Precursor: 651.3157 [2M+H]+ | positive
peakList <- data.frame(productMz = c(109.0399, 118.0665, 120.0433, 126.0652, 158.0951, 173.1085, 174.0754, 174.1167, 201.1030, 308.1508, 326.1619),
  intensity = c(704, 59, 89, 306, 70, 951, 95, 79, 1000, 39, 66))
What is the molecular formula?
C17H19N5O2
Structure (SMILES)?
C1CC1N1C(=O)CC(NC(=O)c2cn(C)cn2)C1c1cccnc1
MS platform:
Bruker timsTOF Pro 2
Energy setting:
60 eV
Collision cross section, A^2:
260.2
